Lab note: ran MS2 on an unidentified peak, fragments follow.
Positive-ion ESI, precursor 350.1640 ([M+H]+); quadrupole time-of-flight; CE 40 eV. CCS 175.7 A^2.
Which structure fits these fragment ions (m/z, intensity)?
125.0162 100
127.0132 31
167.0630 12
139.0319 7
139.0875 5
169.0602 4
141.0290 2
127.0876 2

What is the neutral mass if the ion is [M+H]+? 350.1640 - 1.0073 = 349.1567 Da.
Elemental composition C18H24ClN3O2 (+2.9 ppm, RDBE 8), picked from 52 formulas within 10 ppm.
Explained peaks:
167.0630 C10H12Cl+, loss of C8H13N3O2
139.0875 C7H11N2O+, loss of C11H14ClNO
125.0162 C7H6Cl+, loss of C11H19N3O2; chlorobenzyl
Identification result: 3-(3-chlorophenyl)-2,2-dimethyl-N-{2-[3-(propan-2-yl)-1,2,4-oxadiazol-5-yl]ethyl}propanamide (C18H24ClN3O2) with SMILES CC(C)c1noc(CCNC(=O)C(C)(C)Cc2cccc(Cl)c2)n1.
